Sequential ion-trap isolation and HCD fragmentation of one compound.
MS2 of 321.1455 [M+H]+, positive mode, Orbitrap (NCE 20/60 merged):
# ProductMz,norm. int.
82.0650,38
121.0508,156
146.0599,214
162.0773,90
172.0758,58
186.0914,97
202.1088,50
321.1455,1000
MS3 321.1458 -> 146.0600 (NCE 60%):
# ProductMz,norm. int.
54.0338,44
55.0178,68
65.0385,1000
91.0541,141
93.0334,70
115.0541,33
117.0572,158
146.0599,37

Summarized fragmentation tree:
C17H17N6O+ -(C8H9N5)-> C9H8NO+
1. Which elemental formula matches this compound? C17H16N6O
2. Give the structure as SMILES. c12ccccc1nc(C1CCCN(c3ccc4nncn4n3)C1)o2
